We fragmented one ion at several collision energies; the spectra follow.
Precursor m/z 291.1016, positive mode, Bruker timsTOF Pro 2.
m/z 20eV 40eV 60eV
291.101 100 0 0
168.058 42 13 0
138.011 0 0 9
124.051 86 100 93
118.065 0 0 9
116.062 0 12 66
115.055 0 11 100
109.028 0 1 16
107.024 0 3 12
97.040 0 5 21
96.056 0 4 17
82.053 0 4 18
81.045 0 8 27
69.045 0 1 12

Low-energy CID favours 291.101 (C14H16ClN4O+), whereas high-energy CID favours 115.055 (C9H7+).
Note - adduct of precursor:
[M+H]+
Which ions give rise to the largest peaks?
168.058 C9H11ClN+, 124.051 C5H6N3O+, 116.062 C9H8+, 115.055 C9H7+, 107.024 C5H3N2O+, 97.040 C4H5N2O+, 96.056 C4H6N3+, 82.053 C4H6N2+
State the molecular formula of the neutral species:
C14H15ClN4O
Deduced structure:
Cn1cc(NC(=O)NC2(c3cccc(Cl)c3)CC2)cn1
